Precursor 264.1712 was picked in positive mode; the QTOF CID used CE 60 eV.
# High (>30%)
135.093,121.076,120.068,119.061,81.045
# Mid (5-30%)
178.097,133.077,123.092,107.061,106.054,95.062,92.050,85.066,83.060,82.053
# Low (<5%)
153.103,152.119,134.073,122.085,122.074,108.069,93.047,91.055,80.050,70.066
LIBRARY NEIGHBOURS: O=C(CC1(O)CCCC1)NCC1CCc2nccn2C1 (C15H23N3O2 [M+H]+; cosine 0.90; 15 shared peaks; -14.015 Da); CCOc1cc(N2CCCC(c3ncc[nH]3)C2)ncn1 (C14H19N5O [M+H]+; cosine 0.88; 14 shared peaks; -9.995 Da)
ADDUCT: [M+H]+
FORMULA: C14H21N3O2
SMILES: O=C(NCC1CCc2nccn2C1)C1CCCOC1
